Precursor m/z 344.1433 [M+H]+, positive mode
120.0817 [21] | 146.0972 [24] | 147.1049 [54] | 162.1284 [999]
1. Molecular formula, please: C18H21N3O2S
2. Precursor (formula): C18H22N3O2S+
3. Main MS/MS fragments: 162.1284 C11H16N+; 147.1049 C10H13N+
4. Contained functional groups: aniline nitrogen, sulfonamide, benzene ring
5. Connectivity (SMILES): CC(C)c1cccc(N(C)CC2=Nc3ccccc3S(=O)(=O)N2)c1
6. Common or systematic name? 3-({methyl[3-(propan-2-yl)phenyl]amino}methyl)-2H-1lambda6,2,4-benzothiadiazine-1,1-dione
7. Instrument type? Bruker timsTOF Pro 2
8. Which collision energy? 40 eV
9. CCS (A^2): 187.3
